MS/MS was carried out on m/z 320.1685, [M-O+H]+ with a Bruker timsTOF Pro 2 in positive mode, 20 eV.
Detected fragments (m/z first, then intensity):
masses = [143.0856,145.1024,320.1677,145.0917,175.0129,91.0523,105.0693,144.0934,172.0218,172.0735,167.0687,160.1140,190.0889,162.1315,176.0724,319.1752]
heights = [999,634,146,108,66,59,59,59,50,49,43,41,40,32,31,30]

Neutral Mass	335.1555
Precursor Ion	C18H26NO2S+
Fragments	145.1024 C11H13+, 144.0934 C11H12+, 143.0856 C11H11+, 105.0693 C8H9+, 91.0523 C7H7+
Diagnostic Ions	91.0523 = benzyl/tropylium
Formula	C18H25NO3S
Rdbe	7
Groups	amide; sulfone; benzene ring; pyrrolidine
Smiles	CS(=O)(=O)C1CCN(C(=O)c2ccc(C3CCCCC3)cc2)C1
